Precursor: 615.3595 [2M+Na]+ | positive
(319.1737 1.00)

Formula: C14H24N4O3
Fragments: 319.1737 C14H24N4NaO3+
Instrument: Bruker timsTOF Pro 2
Collision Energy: 20 eV
Ccs: 231.2
